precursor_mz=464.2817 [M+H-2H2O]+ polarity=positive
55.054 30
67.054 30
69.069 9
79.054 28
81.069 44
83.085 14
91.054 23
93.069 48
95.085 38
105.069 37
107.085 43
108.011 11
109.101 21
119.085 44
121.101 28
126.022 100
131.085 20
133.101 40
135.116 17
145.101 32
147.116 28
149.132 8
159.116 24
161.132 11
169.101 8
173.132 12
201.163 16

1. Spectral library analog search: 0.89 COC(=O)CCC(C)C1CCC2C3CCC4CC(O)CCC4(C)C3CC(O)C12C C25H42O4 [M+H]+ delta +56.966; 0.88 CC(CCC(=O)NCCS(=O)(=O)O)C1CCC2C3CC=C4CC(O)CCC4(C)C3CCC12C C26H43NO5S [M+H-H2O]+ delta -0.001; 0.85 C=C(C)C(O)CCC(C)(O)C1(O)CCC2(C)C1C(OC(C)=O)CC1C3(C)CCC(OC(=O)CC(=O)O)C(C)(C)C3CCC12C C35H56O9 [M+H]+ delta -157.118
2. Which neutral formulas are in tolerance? C26H45NO6S (-2.4 ppm), C24H44F3NO4S (+2.5 ppm), C25H37F4N5O (+4.3 ppm); 49 CHNOPSFCl formulas within 5 ppm
3. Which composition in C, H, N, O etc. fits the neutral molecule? C26H45NO6S
4. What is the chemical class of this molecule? Steroids and steroid derivatives / Bile acids, alcohols and derivatives
5. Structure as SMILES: CC(CCC(=O)NCCS(=O)(=O)O)C1CCC2C3C(O)CC4CC(O)CCC4(C)C3CCC12C
6. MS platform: Orbitrap ID-X
7. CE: NCE 60%
